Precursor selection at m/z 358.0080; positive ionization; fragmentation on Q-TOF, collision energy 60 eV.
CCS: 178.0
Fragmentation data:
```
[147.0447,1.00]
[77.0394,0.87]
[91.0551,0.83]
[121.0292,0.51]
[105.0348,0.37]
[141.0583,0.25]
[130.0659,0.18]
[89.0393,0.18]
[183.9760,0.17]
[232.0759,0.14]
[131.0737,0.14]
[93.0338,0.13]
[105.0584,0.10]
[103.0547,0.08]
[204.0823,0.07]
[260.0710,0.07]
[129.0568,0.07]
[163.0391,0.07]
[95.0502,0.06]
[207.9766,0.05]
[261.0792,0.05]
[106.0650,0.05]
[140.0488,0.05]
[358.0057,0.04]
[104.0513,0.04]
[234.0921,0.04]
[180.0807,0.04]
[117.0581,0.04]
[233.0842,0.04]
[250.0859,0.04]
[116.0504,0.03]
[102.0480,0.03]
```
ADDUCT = [M+H]+
FORMULA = C17H12BrNO3
GROUPS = amide; benzene ring; aryl bromide
SMILES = Cc1cc(Br)ccc1NC(=O)c1cc(=O)c2ccccc2o1
NAME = N-(4-bromo-2-methylphenyl)-4-oxo-4H-chromene-2-carboxamide
